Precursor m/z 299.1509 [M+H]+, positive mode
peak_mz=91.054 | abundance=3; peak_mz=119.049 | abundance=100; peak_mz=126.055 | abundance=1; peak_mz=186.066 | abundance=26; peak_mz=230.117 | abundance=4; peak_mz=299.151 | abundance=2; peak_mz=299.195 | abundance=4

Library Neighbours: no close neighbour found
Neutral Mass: 298.1430
Formula: C16H18N4O2
Smiles: O=C(c1cccc(Cn2ccnn2)c1)N1CC2COCC2C1
Instrument: Orbitrap ID-X
Collision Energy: NCE 30
